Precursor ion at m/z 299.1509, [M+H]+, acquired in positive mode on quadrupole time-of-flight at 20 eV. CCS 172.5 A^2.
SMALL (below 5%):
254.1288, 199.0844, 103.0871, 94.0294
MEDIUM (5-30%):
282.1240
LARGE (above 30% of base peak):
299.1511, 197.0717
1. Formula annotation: C16H18N4O2
2. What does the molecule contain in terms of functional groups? amide; benzene ring; pyrimidine
3. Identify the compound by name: 2-[N-ethyl-1-(4-methyl-2-phenylpyrimidin-5-yl)formamido]acetamide
4. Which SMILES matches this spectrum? CCN(CC(N)=O)C(=O)c1cnc(-c2ccccc2)nc1C
